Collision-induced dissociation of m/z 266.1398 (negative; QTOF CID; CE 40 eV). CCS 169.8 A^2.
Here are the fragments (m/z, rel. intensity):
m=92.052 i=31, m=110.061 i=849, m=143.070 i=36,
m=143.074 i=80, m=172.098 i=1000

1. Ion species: [M-H]-
2. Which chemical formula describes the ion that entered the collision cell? C14H20NO4-
3. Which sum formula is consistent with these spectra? C14H21NO4
4. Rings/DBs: 5
5. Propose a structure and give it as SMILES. O=C(C=C1CCC1)NCC(C(=O)O)C1CCOCC1
6. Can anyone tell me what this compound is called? 3-(2-cyclobutylideneacetamido)-2-(oxan-4-yl)propanoic acid
